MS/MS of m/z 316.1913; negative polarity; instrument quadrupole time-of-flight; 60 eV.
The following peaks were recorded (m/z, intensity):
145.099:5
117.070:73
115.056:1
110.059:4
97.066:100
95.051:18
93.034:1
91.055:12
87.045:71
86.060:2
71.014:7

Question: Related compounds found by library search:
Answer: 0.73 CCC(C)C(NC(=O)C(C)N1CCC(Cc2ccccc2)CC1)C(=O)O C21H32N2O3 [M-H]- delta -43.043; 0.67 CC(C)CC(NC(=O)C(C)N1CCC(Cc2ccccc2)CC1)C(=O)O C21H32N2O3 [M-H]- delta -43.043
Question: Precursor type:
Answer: [M-H]-
Question: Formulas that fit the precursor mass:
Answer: C9H25F2N7O3 (-0.4 ppm), C17H29F2NS (-0.9 ppm), C19H27NO3 (-1.6 ppm), C14H27F4NO2 (+2.5 ppm), C20H25F2N (+9.7 ppm); 14 CHNOPSFCl formulas within 10 ppm
Question: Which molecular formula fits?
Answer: C19H27NO3
Question: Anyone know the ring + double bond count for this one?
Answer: 7
Question: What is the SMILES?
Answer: CC(C)(CCC(=O)O)C(=O)N1CCC(Cc2ccccc2)CC1
